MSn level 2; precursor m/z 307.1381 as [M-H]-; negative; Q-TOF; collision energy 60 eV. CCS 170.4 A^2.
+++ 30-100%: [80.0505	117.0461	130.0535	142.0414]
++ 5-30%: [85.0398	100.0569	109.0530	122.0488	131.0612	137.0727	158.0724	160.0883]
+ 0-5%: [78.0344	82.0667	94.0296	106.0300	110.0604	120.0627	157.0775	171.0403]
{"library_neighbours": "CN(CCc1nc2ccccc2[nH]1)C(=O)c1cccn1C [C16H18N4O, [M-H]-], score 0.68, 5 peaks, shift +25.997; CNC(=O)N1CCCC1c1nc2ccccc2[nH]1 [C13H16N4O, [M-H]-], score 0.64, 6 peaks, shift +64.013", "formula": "C15H18F2N4O", "precursor_ion": "C15H17F2N4O-", "fragments": "160.0883 C9H10N3-, 158.0724 C9H8N3-, 142.0414 C8H4N3-, 137.0727 C7H9N2O-, 131.0612 C8H7N2-, 130.0535 C8H6N2-, 117.0461 C7H5N2-, 80.0505 C5H6N-", "name": "N-[(1H-1,3-benzodiazol-2-yl)methyl]-4,4-difluoro-N-methylpiperidine-1-carboxamide", "smiles": "CN(Cc1nc2ccccc2[nH]1)C(=O)N1CCC(F)(F)CC1"}
